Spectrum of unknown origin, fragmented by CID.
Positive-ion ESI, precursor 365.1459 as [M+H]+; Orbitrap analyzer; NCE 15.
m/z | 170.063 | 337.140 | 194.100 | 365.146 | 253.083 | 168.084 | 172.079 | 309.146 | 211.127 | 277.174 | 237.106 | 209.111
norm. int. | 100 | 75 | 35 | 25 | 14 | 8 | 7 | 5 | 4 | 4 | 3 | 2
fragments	211.127 C11H19N2S+, 194.100 C11H16NS+, 168.084 C9H14NS+
formula	C17H24N4OS2
groups	amide, tertiary amine, piperidine, thiophene
smiles	CCCc1nnsc1C(=O)NCCN1CCC(c2cccs2)CC1
